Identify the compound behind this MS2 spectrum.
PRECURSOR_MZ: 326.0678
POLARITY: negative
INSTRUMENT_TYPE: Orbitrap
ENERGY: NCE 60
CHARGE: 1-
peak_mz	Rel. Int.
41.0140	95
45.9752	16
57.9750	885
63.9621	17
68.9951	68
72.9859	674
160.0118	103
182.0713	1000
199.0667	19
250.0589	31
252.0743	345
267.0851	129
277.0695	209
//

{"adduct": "[M-H]-", "formula": "C13H12F3N5S", "rdbe": "9", "groups": "aniline nitrogen; benzene ring; pyrimidine; trifluoromethyl", "smiles": "FC(F)(F)c1cc(-c2cccc(C)c2)nc(NNC(N)=S)n1"}
